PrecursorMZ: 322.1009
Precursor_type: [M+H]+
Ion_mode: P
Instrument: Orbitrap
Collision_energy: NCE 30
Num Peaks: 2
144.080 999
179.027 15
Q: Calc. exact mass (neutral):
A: 321.0936
Q: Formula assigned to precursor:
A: C18H16N3OS+
Q: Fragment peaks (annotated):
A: 144.080 C10H10N+
Q: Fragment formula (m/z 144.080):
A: C10H10N+
Q: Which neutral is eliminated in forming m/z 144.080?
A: C8H6N2OS
Q: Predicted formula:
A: C18H15N3OS
Q: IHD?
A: 13
Q: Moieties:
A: amide, benzene ring, indole, thiazole
Q: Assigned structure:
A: O=C(NCCc1c[nH]c2ccccc12)c1nc2ccccc2s1
